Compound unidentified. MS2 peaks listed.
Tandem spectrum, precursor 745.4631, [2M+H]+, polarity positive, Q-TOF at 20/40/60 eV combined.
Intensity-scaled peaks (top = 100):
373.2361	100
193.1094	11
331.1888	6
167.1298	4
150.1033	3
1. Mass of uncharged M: 372.2274
2. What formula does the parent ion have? C38H57N12O4+
3. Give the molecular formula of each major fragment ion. 331.1888 C16H23N6O2+, 193.1094 C9H13N4O+, 167.1298 C8H15N4+, 150.1033 C8H12N3+
4. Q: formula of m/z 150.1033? C8H12N3+
5. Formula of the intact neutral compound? C19H28N6O2
6. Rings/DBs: 9
7. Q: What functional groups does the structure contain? amide; pyrazole
8. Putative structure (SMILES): CC(NC(=O)C1CCOC1c1ccnn1C(C)C)c1nnc2n1CCCC2
